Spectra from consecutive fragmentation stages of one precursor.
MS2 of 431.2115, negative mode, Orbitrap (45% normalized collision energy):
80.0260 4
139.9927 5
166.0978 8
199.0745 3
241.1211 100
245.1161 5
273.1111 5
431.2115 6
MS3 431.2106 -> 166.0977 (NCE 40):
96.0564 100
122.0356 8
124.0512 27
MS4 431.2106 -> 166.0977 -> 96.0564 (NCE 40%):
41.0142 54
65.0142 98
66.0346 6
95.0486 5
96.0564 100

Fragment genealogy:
C22H31N4O3S- -(C14H19NO2S)-> C8H12N3O- -(C4H6O)-> C4H6N3-
1. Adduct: [M-H]-
2. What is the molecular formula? C22H32N4O3S
3. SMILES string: O=S(=O)(c1ccc(C(=O)Nc2cc(C)nn2C(C)C)cc1)N(CC)C1CCCCC1
